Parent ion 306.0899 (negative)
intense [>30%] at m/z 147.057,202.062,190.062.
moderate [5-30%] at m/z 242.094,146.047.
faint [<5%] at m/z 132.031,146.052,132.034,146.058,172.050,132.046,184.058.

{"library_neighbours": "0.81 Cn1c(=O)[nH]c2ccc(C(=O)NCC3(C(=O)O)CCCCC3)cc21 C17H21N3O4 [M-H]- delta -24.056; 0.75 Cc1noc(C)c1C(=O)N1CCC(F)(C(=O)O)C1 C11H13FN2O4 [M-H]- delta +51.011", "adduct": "[M-H]-", "formula": "C14H14FN3O4", "fragments": "202.062 C10H8N3O2-, 190.062 C9H8N3O2-, 147.057 C8H7N2O-", "name": "3-fluoro-1-(3-methyl-2-oxo-2,3-dihydro-1H-1,3-benzodiazole-5-carbonyl)pyrrolidine-3-carboxylic acid", "smiles": "Cn1c(=O)[nH]c2ccc(C(=O)N3CCC(F)(C(=O)O)C3)cc21", "instrument": "Bruker timsTOF Pro 2", "collision_energy": "40 eV", "ccs": "170.5"}
